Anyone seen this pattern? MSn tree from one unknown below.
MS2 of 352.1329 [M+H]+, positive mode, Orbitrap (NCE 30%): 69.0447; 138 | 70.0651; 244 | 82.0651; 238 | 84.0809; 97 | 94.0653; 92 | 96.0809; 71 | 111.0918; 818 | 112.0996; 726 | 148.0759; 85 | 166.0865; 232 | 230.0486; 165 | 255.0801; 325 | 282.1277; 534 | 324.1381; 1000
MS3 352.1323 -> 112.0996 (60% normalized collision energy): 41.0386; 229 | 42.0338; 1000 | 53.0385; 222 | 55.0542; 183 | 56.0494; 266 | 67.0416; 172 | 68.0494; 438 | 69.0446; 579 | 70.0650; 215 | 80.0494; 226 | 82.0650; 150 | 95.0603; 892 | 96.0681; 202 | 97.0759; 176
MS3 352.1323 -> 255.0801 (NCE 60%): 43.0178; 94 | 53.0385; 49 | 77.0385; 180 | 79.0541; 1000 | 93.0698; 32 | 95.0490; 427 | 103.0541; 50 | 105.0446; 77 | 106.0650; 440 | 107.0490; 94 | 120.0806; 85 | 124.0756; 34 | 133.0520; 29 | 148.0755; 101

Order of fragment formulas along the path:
C16H22N3O4S+ -(C10H10NO4S)-> C6H12N2+
C16H22N3O4S+ -(C5H7NO)-> C11H15N2O3S+
formula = C16H21N3O4S
smiles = CC(=O)Nc1cc(S(=O)(=O)N2CCN(C3CC3)C(=O)C2)ccc1C
